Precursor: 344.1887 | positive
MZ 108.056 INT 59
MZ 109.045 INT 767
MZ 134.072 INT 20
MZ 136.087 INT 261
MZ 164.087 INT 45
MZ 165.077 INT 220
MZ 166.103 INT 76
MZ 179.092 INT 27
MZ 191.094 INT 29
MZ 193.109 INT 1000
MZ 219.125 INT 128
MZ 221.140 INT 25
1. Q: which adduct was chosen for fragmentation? [M+H]+
2. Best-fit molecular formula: C18H22FN5O
3. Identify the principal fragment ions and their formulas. 219.125 C11H15N4O+; 193.109 C9H13N4O+; 165.077 C7H9N4O+; 136.087 C7H10N3+; 109.045 C7H6F+
4. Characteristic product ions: 109.045 = fluorobenzyl
5. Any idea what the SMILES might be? CNC(=O)c1ccc(N2CCCN(Cc3ccccc3F)CC2)nn1
6. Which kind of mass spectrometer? Bruker timsTOF Pro 2
7. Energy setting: 40 eV
8. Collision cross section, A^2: 178.0
